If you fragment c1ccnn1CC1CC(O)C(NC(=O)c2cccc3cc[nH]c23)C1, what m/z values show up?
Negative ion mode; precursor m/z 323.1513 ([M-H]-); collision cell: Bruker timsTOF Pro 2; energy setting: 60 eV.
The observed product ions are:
67.031 16
114.034 21
116.050 82
141.046 100
159.058 16
Ion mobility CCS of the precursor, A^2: 181.4
